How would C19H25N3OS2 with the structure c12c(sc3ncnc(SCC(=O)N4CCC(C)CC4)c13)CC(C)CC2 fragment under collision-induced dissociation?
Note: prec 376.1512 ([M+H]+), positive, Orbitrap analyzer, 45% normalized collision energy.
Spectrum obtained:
strong (>30%): 249.051 [C12H13N2S2+] 277.046 [C13H13N2OS2+]
medium (5-30%): 98.096 [C6H12N+] 100.112 [C6H14N+] 112.112 [C7H14N+] 156.084 [C8H14NS+] 205.079 [C11H13N2S+]
weak (<5%): 55.054 [C4H7+] 83.085 [C6H11+] 126.091 [C7H12NO+] 376.151 [C19H26N3OS2+]
